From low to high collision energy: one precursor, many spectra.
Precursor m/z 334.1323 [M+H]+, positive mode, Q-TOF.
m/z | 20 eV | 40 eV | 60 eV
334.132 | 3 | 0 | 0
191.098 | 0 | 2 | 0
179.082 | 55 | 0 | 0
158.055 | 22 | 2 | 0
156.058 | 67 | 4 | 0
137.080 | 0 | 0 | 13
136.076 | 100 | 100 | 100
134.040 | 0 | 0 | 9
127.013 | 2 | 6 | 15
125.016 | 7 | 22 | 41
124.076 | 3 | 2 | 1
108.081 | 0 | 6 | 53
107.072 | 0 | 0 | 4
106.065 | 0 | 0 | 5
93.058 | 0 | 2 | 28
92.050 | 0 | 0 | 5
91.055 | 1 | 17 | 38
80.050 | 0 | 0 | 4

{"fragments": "179.082 C9H11N2O2+; 156.058 C8H11ClN+; 136.076 C8H10NO+; 125.016 C7H6Cl+; 108.081 C7H10N+; 93.058 C6H7N+; 91.055 C7H7+", "formula": "C17H20ClN3O2", "smiles": "Cc1cc(C)c(CNC(=O)N(C)Cc2ccccc2Cl)c(=O)[nH]1"}
